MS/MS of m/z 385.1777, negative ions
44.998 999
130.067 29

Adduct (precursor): [M+HCOO]-
Formula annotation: C20H24N2O3
Report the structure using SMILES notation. CC(C)Oc1ccccc1CNC(=O)NC1c2ccccc2CC1O
MS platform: Orbitrap ID-X
Energy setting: NCE 60%
